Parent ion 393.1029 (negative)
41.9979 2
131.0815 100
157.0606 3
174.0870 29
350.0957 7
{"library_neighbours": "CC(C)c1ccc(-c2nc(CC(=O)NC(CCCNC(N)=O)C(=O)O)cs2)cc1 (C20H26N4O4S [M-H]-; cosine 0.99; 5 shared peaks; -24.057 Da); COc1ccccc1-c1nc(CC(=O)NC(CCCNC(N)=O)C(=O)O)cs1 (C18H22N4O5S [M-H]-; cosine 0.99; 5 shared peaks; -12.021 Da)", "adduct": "[M-H]-", "neutral_mass": "394.1111", "formula": "C17H19FN4O4S", "groups": "carboxylic acid, amide, urea, benzene ring, thiazole, aryl fluoride", "smiles": "O=C(O)C(CCCNC(N)=O)NC(=O)Cc1csc(-c2ccccc2F)n1", "instrument": "Orbitrap ID-X", "collision_energy": "30% (normalized)"}
